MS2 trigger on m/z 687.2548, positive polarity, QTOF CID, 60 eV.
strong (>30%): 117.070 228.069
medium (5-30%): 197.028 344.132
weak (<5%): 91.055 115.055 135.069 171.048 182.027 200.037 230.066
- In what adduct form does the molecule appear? [2M+H]+
- Neutral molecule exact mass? 343.1242
- Write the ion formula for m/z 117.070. C9H9+
- From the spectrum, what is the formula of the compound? C19H21NO3S
- What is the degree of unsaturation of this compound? 10
- Report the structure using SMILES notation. CCS(=O)(=O)c1cccc(C(=O)N(C)C2Cc3ccccc3C2)c1
- Identify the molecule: N-(2,3-dihydro-1H-inden-2-yl)-3-(ethanesulfonyl)-N-methylbenzamide
